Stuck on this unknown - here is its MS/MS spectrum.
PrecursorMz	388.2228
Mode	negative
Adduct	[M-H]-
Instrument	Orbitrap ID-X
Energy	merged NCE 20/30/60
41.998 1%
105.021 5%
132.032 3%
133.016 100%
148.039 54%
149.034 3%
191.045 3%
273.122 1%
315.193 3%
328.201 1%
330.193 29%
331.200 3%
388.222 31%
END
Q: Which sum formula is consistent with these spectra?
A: C21H31N3O4
Q: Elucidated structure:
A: COc1cc(C=NNC(=O)C2CCC(C(C)(C)C)CC2)ccc1OCC(N)=O
